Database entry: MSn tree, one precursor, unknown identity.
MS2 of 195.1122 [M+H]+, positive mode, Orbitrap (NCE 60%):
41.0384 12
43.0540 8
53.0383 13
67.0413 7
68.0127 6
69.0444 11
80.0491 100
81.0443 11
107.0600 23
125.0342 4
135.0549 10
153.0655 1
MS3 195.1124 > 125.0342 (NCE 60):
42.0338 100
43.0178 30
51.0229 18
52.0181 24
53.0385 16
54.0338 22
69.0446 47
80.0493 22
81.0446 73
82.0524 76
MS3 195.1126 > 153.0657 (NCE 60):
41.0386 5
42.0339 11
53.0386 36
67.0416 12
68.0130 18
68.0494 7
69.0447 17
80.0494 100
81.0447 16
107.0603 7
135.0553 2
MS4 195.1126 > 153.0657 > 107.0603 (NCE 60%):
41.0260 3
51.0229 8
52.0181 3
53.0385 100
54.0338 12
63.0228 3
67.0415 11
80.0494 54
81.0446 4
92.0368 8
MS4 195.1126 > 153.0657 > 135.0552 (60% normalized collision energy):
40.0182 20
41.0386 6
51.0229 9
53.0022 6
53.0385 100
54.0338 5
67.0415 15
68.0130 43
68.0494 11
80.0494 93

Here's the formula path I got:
C10H15N2O2+ -(C5H10)-> C5H5N2O2+
C10H15N2O2+ -(C3H6)-> C7H9N2O2+ -(CH2O2)-> C6H7N2+
C10H15N2O2+ -(C3H6)-> C7H9N2O2+ -(H2O)-> C7H7N2O+
{"formula": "C10H14N2O2", "smiles": "CC(C)n1ncc(C(=O)O)c1C1CC1"}
